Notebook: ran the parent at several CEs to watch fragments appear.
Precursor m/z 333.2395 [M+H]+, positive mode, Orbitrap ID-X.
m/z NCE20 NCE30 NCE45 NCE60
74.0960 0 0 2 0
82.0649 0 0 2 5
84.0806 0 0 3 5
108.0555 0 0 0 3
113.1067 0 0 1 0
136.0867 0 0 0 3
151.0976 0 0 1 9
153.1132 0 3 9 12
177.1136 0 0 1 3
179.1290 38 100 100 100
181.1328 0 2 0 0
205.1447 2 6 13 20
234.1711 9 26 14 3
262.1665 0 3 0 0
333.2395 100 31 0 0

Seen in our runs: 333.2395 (C17H29N6O+) tops the low-energy scan, 179.1290 (C9H15N4+) tops the high-energy scan.
{"fragments": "234.1711 C12H20N5+; 205.1447 C11H17N4+; 179.1290 C9H15N4+; 153.1132 C7H13N4+", "formula": "C17H28N6O", "smiles": "CCNc1cc(C)nc(N2CCN(CC(=O)N3CCCC3)CC2)n1", "name": "2-{4-[4-(ethylamino)-6-methylpyrimidin-2-yl]piperazin-1-yl}-1-(pyrrolidin-1-yl)ethan-1-one"}
